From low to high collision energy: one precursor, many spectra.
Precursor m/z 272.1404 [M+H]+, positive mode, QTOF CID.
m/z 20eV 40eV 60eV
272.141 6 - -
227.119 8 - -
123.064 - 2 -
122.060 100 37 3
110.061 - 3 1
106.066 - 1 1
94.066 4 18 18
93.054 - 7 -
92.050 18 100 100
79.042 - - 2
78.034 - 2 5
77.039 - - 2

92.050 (C6H6N+) becomes the base peak at high energy, while 122.060 (C7H8NO+) holds that role at low energy.
FRAGMENTS: 122.060 C7H8NO+; 94.066 C6H8N+; 92.050 C6H6N+
FORMULA: C15H17N3O2
SMILES: COc1ncccc1CNC(C(N)=O)c1ccccc1
